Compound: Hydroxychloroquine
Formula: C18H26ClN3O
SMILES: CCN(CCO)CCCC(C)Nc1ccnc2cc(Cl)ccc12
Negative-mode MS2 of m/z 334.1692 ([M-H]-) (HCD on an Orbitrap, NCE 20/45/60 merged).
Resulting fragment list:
177.022(50)
203.038(5)
334.168(100)
